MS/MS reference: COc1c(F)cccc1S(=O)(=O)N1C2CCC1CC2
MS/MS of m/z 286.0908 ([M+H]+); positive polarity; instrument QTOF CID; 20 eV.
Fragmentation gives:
79.0549 8
81.0707 47 C6H9+
97.0455 3 C6H6F+
141.0349 2
189.0023 100 C7H6FO3S+
206.0288 56 C7H9FNO3S+
286.0920 46 C13H17FNO3S+
